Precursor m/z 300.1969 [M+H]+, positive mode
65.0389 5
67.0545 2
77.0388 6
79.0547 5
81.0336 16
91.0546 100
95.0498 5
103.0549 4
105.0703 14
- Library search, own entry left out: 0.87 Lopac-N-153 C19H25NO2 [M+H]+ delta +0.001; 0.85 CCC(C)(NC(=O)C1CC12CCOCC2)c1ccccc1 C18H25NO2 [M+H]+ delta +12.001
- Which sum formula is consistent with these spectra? C19H25NO2
- Note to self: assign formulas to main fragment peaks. 105.0703 C8H9+, 103.0549 C8H7+, 95.0498 C6H7O+, 91.0546 C7H7+, 81.0336 C5H5O+, 79.0547 C6H7+, 77.0388 C6H5+, 65.0389 C5H5+
- The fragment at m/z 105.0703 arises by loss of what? C11H17NO2
- Are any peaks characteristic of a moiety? 91.0546 = benzyl/tropylium; 77.0388 = phenyl
- What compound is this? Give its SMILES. CC(C)C(CNC(=O)CCc1ccoc1)Cc1ccccc1
- Instrument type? Bruker timsTOF Pro 2
- Collision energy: 60 eV
- CCS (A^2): 172.7
